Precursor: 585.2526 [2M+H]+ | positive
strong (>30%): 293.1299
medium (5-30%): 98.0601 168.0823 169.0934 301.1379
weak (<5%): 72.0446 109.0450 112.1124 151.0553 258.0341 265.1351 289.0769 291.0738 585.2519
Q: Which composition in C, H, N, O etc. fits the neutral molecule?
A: C15H17FN2O3
Q: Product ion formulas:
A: 293.1299 C15H18FN2O3+; 168.0823 C9H11FNO+; 98.0601 C5H8NO+
Q: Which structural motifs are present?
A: amide; lactam; benzene ring; aryl fluoride
Q: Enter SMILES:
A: c1cc(F)c2c(c1)OCCN(C(=O)C1CCCC(=O)N1)C2
Q: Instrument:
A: Bruker timsTOF Pro 2
Q: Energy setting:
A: 20/40/60 eV combined
Q: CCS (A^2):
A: 228.1
